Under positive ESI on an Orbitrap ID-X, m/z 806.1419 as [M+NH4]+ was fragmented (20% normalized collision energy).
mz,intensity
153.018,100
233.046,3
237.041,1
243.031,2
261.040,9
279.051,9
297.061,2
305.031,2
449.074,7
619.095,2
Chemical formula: C34H28O22
Which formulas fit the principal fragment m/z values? 153.018 C7H5O4+
Which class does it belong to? Phenylpropanoids and polyketides > Tannins
Molecule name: 1,3,4,6-Tetragalloylglucose
Top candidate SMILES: O=C(OCC1OC(OC(=O)c2cc(O)c(O)c(O)c2)C(O)C(OC(=O)c2cc(O)c(O)c(O)c2)C1OC(=O)c1cc(O)c(O)c(O)c1)c1cc(O)c(O)c(O)c1
Which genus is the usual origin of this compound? Euphorbia
